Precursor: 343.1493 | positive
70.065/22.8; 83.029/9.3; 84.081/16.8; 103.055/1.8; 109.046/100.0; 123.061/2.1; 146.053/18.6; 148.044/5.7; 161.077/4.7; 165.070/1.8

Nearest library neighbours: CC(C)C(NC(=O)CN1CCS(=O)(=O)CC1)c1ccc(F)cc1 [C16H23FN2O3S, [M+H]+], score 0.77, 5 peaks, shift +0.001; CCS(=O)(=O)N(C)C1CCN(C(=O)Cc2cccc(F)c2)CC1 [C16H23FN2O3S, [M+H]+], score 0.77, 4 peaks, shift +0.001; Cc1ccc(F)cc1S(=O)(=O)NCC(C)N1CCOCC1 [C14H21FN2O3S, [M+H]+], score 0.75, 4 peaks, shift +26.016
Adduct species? [M+H]+
Elemental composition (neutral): C16H23FN2O3S
Substructure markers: 109.046 = fluorobenzyl, 70.065 = pyrrolinium (proline/pyrrolidine immonium)
Moieties: amide, sulfonamide, benzene ring, pyrrolidine, aryl fluoride
Deduced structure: CC(CC(=O)N1CCCC1CS(N)(=O)=O)Cc1cccc(F)c1
Assigned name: {1-[4-(3-fluorophenyl)-3-methylbutanoyl]pyrrolidin-2-yl}methanesulfonamide
Which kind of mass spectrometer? Bruker timsTOF Pro 2
Which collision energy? 60 eV
CCS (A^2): 170.1
